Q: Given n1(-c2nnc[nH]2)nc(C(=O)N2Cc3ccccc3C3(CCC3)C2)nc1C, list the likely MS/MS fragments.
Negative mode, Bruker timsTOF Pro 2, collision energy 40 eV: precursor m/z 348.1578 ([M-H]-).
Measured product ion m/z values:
Large [>30%]: 320.127 | Medium [5-30%]: 107.037,108.032 | Small [<5%]: 148.050,348.159
